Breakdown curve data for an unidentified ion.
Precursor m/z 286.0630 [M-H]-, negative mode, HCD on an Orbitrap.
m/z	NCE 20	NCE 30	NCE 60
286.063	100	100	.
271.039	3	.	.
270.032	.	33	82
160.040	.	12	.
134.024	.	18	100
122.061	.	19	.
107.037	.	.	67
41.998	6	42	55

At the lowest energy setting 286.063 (C16H13ClNO2-) is the base peak; at the highest, 134.024 (C7H4NO2-) is.
Question: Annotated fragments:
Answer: 270.032 C15H9ClNO2-; 160.040 C9H6NO2-; 134.024 C7H4NO2-; 122.061 C7H8NO-; 107.037 C6H5NO-; 41.998 CNO-
Question: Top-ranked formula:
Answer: C16H14ClNO2
Question: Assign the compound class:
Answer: Cinnamic acid amides
Question: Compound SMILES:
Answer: c1cc(Cl)ccc1C=CC(=O)Nc1cccc(OC)c1
